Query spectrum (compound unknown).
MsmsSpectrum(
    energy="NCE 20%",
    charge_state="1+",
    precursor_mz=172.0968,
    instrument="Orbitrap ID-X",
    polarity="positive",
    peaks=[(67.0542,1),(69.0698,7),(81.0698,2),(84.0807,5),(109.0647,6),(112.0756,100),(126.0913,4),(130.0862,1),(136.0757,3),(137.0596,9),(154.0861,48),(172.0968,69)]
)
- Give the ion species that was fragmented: [M+H]+
- What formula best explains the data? C8H13NO3
- In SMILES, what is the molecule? O=C(O)CC1CCCCC(=O)N1
- Compound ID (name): 2-(7-oxoazepan-2-yl)acetic acid
